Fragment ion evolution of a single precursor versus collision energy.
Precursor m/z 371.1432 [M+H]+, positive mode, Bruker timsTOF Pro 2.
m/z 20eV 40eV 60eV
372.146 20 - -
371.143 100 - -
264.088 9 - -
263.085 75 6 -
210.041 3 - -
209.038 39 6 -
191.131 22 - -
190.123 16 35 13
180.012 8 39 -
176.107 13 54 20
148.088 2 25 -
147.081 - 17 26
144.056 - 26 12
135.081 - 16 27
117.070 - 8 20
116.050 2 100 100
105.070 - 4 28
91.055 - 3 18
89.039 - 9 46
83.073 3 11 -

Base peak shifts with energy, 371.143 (C20H23N2O3S+) first, then 116.050 (C8H6N+) at the top of the ramp.
Q: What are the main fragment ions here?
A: 263.085 C13H15N2O2S+, 209.038 C9H9N2O2S+, 191.131 C12H17NO+, 190.123 C12H16NO+, 180.012 C8H6NO2S+, 176.107 C11H14NO+, 148.088 C10H12O+, 147.081 C10H11O+
Q: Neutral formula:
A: C20H22N2O3S
Q: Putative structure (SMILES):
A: C1CC(c2cccc(OC)c2)CCN1S(=O)(=O)c1ccc(C#N)c(C)c1
